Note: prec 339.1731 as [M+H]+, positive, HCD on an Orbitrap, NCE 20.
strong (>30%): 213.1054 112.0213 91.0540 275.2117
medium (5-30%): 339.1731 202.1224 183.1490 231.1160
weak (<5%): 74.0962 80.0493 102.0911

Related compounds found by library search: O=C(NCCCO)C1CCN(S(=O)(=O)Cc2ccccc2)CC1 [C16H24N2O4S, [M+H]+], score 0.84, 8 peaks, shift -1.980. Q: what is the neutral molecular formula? C17H26N2O3S. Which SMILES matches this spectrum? CCN(CC)C(=O)C1CCN(S(=O)(=O)Cc2ccccc2)CC1.
